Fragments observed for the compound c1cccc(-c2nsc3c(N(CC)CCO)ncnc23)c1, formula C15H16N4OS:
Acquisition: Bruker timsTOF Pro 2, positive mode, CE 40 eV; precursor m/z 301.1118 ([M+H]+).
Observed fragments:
s [30-100%]	257.086 301.112 229.055 242.062 241.055 255.070 228.059 167.052
m [5-30%]	202.044 273.081 139.020 212.028 256.065 230.054 152.028 213.036 214.044 246.069 187.032 239.051
